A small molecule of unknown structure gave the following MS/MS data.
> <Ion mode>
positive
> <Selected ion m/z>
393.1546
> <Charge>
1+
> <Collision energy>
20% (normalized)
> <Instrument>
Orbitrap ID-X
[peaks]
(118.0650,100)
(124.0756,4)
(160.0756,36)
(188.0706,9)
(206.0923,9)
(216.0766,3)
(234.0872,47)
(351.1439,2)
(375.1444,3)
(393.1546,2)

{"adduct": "[M+H]+", "formula": "C21H20N4O4", "smiles": "N(C(=O)Cc1noc(C2Cc3ccccc3N2C(C)=O)n1)c1ccccc1OC"}
